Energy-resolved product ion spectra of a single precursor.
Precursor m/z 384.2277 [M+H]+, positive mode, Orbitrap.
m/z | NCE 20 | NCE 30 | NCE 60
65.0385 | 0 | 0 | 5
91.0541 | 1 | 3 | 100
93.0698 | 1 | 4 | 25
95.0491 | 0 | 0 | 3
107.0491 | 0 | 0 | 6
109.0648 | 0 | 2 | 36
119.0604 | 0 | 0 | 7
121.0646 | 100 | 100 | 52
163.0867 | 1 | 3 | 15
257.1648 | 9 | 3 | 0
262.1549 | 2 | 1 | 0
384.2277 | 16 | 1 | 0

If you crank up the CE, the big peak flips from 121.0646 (C8H9O+) to 91.0541 (C7H7+).
Elemental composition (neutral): C22H29N3O3. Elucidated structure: COc1ccccc1CN(CC1CCCO1)C(=O)c1c2c(nn1C)CCCC2.
